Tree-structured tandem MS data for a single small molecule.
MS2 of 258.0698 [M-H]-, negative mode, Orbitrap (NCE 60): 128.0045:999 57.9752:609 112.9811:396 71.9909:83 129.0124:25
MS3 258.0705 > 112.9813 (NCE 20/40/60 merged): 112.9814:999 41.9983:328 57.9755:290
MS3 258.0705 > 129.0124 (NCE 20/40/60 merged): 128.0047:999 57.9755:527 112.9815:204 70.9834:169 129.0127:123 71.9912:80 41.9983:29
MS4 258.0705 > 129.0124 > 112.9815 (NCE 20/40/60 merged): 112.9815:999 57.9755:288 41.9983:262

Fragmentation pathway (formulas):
C13H12N3OS- -(C10H11N)-> C3HN2OS-
C13H12N3OS- -(C9H7N)-> C4H5N2OS- -(CH4)-> C3HN2OS-
Q: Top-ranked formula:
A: C13H13N3OS
Q: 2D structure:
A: CN1C(=O)C(Cc2c[nH]c3ccccc23)NC1=S
Q: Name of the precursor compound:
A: Necrostatin-1
